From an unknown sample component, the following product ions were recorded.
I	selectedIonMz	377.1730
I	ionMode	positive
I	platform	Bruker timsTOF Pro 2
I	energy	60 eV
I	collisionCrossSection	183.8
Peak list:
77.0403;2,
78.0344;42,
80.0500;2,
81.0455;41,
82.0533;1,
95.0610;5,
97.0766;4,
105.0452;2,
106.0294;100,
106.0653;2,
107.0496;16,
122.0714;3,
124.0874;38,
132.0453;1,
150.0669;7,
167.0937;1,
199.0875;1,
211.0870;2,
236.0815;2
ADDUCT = [M+H]+
NEUTRAL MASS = 376.1648
PRECURSOR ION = C20H21N6O2+
FRAGMENTS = 150.0669 C7H8N3O+; 124.0874 C6H10N3+; 106.0294 C6H4NO+; 81.0455 C4H5N2+; 78.0344 C5H4N+
FORMULA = C20H20N6O2
RDBE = 14
GROUPS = amide, urea, benzene ring, pyridine, imidazole
NAME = N-{4-[({5H,6H,7H,8H-imidazo[1,5-a]pyrazine-7-carbonyl}amino)methyl]phenyl}pyridine-3-carboxamide
SMILES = O=C(Nc1ccc(CNC(=O)N2CCn3cncc3C2)cc1)c1cccnc1
